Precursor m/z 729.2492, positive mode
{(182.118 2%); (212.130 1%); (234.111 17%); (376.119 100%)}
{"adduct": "[2M+Na]+", "formula": "C17H23NO5S", "precursor_ion": "C34H46N2NaO10S2+", "fragments": "376.119 C17H23NNaO5S+; 234.111 C11H17NNaO3+", "smiles": "CC1COCCN1C(=O)C1(S(=O)(=O)c2ccccc2)CCOCC1", "name": "(3R)-4-[4-(benzenesulfonyl)oxane-4-carbonyl]-3-methylmorpholine", "instrument": "Bruker timsTOF Pro 2", "collision_energy": "stepped 20/40/60 eV", "ccs": "259.0"}
